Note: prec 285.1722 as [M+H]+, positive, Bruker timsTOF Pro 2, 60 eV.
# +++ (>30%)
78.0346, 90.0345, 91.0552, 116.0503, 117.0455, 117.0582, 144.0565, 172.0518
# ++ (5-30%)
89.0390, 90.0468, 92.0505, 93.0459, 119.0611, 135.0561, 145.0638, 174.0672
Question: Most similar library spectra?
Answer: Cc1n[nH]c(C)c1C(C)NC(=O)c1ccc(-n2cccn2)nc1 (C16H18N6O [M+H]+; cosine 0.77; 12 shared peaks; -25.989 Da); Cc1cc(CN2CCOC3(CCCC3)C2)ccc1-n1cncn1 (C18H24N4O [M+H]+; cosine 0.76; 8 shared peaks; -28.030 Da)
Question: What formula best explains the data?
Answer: C16H20N4O
Question: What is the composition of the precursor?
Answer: C16H21N4O+
Question: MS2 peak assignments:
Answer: 172.0518 C9H6N3O+; 144.0565 C8H6N3+; 117.0455 C7H5N2+; 90.0345 C6H4N+; 78.0346 C5H4N+
Question: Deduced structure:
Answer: CN(C(=O)c1ccc(-n2cccn2)nc1)C1CCCCC1
